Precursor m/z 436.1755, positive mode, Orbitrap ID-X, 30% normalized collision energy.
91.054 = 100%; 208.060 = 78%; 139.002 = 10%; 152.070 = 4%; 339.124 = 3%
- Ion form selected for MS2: [M+H]+
- Formula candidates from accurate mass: C25H25NO6 (+0.1 ppm), C9H24F6N9O2P (-2.9 ppm), C14H27ClN9O3P (+4.4 ppm), C16H32Cl2FN3O5 (-4.8 ppm); 81 CHNOPSFCl formulas within 5 ppm
- Which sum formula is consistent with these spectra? C25H25NO6
- Determine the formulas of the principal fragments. 208.060 C10H10NO4+, 152.070 C8H10NO2+, 139.002 C6H3O4+, 91.054 C7H7+
- In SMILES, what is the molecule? COc1ccc(C2CCCN2C(=O)c2cc(=O)c(OCc3ccccc3)co2)c(OC)c1
